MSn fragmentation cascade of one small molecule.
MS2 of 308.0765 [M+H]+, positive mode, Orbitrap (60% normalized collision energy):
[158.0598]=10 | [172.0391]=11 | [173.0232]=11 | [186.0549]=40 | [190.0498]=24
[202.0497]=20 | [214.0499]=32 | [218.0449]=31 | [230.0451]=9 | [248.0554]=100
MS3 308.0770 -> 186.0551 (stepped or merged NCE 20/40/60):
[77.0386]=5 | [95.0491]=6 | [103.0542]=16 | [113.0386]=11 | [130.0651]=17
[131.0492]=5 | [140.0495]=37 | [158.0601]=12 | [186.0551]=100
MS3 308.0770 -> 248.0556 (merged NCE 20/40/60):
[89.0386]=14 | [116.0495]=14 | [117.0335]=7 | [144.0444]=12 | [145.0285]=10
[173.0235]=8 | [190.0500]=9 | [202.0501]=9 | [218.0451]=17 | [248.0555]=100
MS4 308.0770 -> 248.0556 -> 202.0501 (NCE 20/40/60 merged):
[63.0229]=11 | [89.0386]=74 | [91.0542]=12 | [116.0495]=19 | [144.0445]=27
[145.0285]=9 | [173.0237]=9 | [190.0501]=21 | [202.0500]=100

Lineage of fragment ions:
C14H14NO7+ -(C3H6O5)-> C11H8NO2+
C14H14NO7+ -(C2H4O2)-> C12H10NO5+ -(CH2O2)-> C11H8NO3+
1. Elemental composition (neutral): C14H13NO7
2. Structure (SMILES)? O=C1NC2C(=CC(O)C(O)C2O)c2cc3c(c(O)c21)OCO3
3. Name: Narciclasine
4. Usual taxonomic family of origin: Amaryllidaceae
